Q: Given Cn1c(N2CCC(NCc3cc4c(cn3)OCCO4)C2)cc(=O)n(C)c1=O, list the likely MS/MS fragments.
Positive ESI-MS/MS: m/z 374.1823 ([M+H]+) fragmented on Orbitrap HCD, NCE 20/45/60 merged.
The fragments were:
#1 51.0230 | 2 C4H3+
#2 67.0542 | 2 C5H7+
#3 69.0447 | 4
#4 70.0651 | 3 C4H8N+
#5 78.0338 | 10 C5H4N+
#6 82.0287 | 4 C4H4NO+
#7 94.0651 | 8 C6H8N+
#8 95.0604 | 9 C5H7N2+
#9 106.0287 | 27 C6H4NO+
#10 150.0550 | 100 C8H8NO2+
#11 151.0867 | 15 C8H11N2O+
#12 167.0817 | 4 C8H11N2O2+
#13 168.0655 | 4
#14 180.0770 | 7 C8H10N3O2+
#15 208.1083 | 27 C10H14N3O2+
#16 231.0768 | 2
#17 286.1189 | 3
#18 374.1818 | 45 C18H24N5O4+
